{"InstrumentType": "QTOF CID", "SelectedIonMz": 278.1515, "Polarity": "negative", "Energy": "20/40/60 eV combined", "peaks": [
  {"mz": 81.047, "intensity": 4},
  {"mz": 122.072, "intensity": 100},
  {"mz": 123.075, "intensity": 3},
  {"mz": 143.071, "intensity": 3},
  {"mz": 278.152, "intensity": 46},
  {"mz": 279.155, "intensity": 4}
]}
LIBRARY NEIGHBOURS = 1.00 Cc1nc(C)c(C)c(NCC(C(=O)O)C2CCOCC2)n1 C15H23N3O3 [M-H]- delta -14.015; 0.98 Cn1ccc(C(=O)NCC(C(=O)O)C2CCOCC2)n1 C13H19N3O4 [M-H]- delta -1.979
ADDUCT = [M-H]-
NEUTRAL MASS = 279.1583
CANDIDATE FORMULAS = C14H21N3O3 (+1.7 ppm), C8H22N7O2P (+5.4 ppm), C14H21F4N (-8.0 ppm); 10 CHNOPSFCl formulas within 10 ppm
FORMULA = C14H21N3O3
RDBE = 6
SMILES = Cc1cc(NCC(C(=O)O)C2CCOCC2)nc(C)n1
